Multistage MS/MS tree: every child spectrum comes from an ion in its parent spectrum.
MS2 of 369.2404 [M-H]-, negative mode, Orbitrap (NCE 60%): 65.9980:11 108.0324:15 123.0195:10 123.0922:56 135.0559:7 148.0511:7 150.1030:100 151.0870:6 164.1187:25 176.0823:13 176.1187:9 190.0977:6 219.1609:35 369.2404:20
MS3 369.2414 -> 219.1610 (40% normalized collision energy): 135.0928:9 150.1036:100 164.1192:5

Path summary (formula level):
C20H29N6O- -(C8H10N2O)-> C12H19N4-
Question: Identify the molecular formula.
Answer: C20H30N6O
Question: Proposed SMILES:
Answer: C1CN(C(=O)c2cn[nH]c2C(C)(C)C)CCN1c1cc(C)nc(C(C)C)n1
Question: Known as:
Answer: 4-[4-(3-tert-butyl-1H-pyrazole-4-carbonyl)piperazin-1-yl]-6-methyl-2-(propan-2-yl)pyrimidine
